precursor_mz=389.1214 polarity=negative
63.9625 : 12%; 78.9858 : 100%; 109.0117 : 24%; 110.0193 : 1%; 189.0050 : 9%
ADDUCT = [M+HCOO]-
CANDIDATE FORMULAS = C15H24N2O3S2 (+1.1 ppm), C8H13F5N10 (-3.7 ppm), C12H22F2N2O5S (+4.2 ppm), C14H19F2N4O2P (+5.3 ppm), C26H16O (+9.0 ppm); 76 CHNOPSFCl formulas within 10 ppm
FORMULA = C15H24N2O3S2
FRAGMENTS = 189.0050 C7H9O2S2-; 109.0117 C6H5S-; 78.9858 CH3O2S-; 63.9625 O2S-
SMILES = Cc1sc(C(=O)N2CCCC(C)C2CN)cc1CS(C)(=O)=O
INSTRUMENT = Bruker timsTOF Pro 2
COLLISION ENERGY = 60 eV
CCS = 192.7
